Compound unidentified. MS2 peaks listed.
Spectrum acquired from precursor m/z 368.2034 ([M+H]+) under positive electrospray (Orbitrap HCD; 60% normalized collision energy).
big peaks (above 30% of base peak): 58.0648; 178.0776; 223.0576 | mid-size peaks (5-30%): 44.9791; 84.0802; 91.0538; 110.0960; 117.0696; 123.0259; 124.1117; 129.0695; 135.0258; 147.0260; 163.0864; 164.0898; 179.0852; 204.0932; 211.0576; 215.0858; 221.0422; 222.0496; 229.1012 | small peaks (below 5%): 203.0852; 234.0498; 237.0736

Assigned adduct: [M+H]+. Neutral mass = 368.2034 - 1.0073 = 367.1961 Da.
Note: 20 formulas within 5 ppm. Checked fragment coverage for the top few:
C15H25N7O4 -1.8 ppm, 66%
C16H26FN7S +1.9 ppm, 79%
C23H29NOS -2.3 ppm, 90%
C23H26FNO2 +3.7 ppm, 64%
Of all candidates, C23H29NOS explains the product ions best (-2.3 ppm, RDBE 10).
What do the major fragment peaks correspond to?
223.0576 C15H11S+, loss of C8H19NO
222.0496 C15H10S+, loss of C8H20NO
211.0576 C14H11S+, loss of C9H19NO
179.0852 C14H11+, loss of C9H19NOS
178.0776 C14H10+, loss of C9H20NOS
129.0695 C10H9+, loss of C13H21NOS
124.1117 C8H14N+, loss of C15H16OS
123.0259 C7H7S+, loss of C16H23NO
58.0648 C3H8N+, loss of C20H22OS; dimethyliminium
Pieces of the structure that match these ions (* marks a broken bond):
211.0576 *C1(*)c2ccccc2CSc2ccccc21
58.0648 *CN(C)C
In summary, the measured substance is CN(C)CC1CCCCC1C1(O)c2ccccc2CSc2ccccc21, of composition C23H29NOS.
